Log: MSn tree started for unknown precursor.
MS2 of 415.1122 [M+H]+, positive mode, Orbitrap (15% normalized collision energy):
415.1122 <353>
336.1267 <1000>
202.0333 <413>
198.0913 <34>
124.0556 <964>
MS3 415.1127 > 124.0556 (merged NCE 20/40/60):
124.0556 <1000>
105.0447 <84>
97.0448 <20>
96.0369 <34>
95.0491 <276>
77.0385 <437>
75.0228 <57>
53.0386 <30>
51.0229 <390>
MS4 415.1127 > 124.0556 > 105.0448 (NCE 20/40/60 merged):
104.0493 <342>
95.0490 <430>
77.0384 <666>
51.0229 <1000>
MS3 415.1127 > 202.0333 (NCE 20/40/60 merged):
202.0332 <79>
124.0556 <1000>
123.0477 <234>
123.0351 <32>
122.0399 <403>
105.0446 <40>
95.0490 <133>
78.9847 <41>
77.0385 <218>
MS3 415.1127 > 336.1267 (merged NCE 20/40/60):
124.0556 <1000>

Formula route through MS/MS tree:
C21H20FN2O4S+ -(C14H13NO4S)-> C7H7FN+
C21H20FN2O4S+ -(C13H11NO2)-> C8H9FNO2S+
C21H20FN2O4S+ -(CH3O2S)-> C20H17FN2O2+
{"formula": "C21H19FN2O4S", "smiles": "CS(=O)(=O)N(CC(=O)Nc1ccc(Oc2ccccc2)cc1)c1ccccc1F"}
